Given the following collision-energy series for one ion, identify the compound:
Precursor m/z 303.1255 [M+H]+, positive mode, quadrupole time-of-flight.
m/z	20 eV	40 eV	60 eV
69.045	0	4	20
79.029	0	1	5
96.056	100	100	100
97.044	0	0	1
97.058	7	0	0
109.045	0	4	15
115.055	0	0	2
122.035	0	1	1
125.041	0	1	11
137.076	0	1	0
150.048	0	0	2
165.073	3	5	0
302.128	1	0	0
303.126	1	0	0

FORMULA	C15H15FN4O2
SMILES	c1(F)ccc2c(c1)OCCCC2NC(=O)Nc1ccncn1
